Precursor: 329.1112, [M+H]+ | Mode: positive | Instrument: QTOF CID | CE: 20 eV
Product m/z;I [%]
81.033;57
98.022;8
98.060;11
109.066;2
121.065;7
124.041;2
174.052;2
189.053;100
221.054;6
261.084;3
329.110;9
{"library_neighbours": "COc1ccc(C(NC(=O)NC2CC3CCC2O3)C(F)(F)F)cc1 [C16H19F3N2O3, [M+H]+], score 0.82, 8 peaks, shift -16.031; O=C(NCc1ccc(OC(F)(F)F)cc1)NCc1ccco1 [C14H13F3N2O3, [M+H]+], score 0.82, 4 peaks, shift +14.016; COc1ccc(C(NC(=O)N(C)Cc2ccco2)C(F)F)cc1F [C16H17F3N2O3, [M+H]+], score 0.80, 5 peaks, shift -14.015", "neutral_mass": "328.1035", "candidate_formulas": "C17H19ClF2O2 (-0.7 ppm), C15H15F3N2O3 (+1.4 ppm), C14H26Cl2O2S (+2.6 ppm), C12H19ClF6O (+3.2 ppm), C18H20N2S2 (-8.7 ppm); 70 CHNOPSFCl formulas within 10 ppm", "formula": "C15H15F3N2O3", "fragments": "189.053 C9H8F3O+, 98.060 C5H8NO+, 81.033 C5H5O+", "smiles": "COc1ccc(C(NC(=O)NCc2ccco2)C(F)(F)F)cc1"}
